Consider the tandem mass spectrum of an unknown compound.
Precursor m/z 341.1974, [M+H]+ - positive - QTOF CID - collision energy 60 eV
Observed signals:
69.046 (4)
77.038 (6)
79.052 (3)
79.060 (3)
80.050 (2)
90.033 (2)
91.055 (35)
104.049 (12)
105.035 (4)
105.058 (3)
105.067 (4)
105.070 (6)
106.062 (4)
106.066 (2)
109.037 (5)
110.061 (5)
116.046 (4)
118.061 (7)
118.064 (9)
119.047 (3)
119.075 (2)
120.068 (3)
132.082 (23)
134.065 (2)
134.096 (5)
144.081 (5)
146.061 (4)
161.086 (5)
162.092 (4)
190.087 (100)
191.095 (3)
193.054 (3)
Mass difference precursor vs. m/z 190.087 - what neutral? C8H13N3
Key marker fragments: 105.035 = benzoyl; 77.038 = phenyl
Give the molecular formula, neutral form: C19H24N4O2
Detected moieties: amide, aniline nitrogen, benzene ring, morpholine, imidazole
Putative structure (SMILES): O=C(NC1CCCC1n1ccnc1)c1ccc(N2CCOCC2)cc1
